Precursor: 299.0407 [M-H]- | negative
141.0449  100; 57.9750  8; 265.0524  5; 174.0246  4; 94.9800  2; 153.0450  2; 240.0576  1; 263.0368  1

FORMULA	C16H13ClN2S
SMILES	NC(=S)c1cn(Cc2ccc(Cl)cc2)c2ccccc12
NAME	1-(4-chlorobenzyl)-1H-indole-3-carbothioamide
INSTRUMENT	Orbitrap ID-X
COLLISION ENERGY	45% (normalized)
